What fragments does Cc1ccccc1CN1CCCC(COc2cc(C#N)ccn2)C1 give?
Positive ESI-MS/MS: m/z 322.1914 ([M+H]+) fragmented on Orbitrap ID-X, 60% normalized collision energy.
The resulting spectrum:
tall (>30%) at m/z 105.0695.
medium (5-30%) at m/z 79.0538, 91.0538.
short (<5%) at m/z 103.0539, 95.0488.
